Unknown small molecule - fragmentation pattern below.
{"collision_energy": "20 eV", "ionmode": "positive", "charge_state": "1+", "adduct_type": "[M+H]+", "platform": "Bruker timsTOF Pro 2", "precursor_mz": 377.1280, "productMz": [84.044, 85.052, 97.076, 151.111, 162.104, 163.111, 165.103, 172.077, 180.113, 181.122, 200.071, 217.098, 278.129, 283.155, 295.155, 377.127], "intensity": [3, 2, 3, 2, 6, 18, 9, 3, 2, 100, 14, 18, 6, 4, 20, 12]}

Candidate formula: C17H20N4O4S
Structure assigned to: 1-(1,2-benzoxazol-3-yl)-N-[(2R,3S)-2-(1-ethyl-1H-pyrazol-4-yl)oxolan-3-yl]methanesulfonamide
Best-matching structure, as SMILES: c1ccc2onc(CS(=O)(=O)NC3CCOC3c3cnn(CC)c3)c2c1
